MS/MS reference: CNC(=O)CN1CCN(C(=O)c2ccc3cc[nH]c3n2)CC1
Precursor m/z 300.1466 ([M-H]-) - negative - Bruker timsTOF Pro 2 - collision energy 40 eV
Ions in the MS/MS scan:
117.046 <100> = C7H5N2-; 300.146 <16> = C15H18N5O2-; 229.109 <14> = C12H13N4O-; 243.125 <10> = C13H15N4O-; 186.067 <8> = C10H8N3O-; 116.037 <7> = C7H4N2-; 241.110 <7> = C13H13N4O-; 172.051 <5> = C9H6N3O-; 130.054 <5>; 171.044 <3>; 215.094 <3> = C11H11N4O-; 160.051 <3> = C8H6N3O-; 269.106 <2> = C14H13N4O2-; 174.066 <2> = C9H8N3O-
